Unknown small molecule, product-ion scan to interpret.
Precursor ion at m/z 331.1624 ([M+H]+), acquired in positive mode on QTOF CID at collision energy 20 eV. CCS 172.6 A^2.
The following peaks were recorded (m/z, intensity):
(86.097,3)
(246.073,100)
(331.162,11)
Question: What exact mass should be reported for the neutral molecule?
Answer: 330.1544
Question: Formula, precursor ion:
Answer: C19H21F2N2O+
Question: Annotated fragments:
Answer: 246.073 C14H10F2NO+
Question: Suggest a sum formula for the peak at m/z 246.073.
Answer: C14H10F2NO+
Question: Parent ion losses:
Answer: C5H11N (piperidine) to 246.073
Question: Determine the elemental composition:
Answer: C19H20F2N2O
Question: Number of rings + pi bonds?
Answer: 10
Question: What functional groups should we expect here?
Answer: amide, aniline nitrogen, benzene ring, piperidine, aryl fluoride
Question: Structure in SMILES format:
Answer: C1CCCN(C(=O)c2ccccc2NCc2cc(F)cc(F)c2)C1
